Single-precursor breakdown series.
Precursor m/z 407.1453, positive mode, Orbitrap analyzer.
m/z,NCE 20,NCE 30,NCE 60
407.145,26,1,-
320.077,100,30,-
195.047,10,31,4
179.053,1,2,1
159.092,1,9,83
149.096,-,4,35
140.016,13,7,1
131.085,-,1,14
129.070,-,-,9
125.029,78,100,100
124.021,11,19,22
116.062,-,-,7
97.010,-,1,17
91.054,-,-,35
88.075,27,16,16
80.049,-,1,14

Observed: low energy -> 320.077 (C16H18NO2S2+) base peak; high energy -> 125.029 (C6H7NS+) base peak.
{"adduct": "[M+H]+", "fragments": "320.077 C16H18NO2S2+; 195.047 C10H11O2S+; 140.016 C6H6NOS+; 131.085 C10H11+; 125.029 C6H7NS+; 124.021 C6H6NS+; 97.010 C5H5S+; 91.054 C7H7+", "formula": "C20H26N2O3S2", "smiles": "O=S(=O)(NCC(c1cccs1)N1CCOCC1)c1ccc2c(c1)CCCC2"}
